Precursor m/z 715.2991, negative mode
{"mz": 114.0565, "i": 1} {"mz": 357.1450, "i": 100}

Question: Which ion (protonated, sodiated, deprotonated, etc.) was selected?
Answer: [2M-H]-
Question: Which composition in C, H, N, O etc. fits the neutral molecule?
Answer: C19H22N2O5
Question: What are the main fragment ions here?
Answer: 357.1450 C19H21N2O5-
Question: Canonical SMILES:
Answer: Cc1noc(C)c1COc1ccc(CC(=O)N2CCCC2C(=O)O)cc1
Question: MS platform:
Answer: Bruker timsTOF Pro 2
Question: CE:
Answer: 20 eV
Question: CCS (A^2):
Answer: 258.4
